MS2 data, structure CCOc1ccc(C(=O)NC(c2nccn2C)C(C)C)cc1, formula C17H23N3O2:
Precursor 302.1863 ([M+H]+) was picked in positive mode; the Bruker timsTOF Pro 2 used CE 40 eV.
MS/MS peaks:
83.0610 62 C4H7N2+
93.0342 56 C6H5O+
95.0610 47 C5H7N2+
96.0687 32 C5H8N2+
97.0761 23 C5H9N2+
107.0610 35
121.0292 560 C7H5O2+
122.0846 110 C7H10N2+
137.1082 999 C8H13N2+
149.0605 262 C9H9O2+
Collision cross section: 177.3
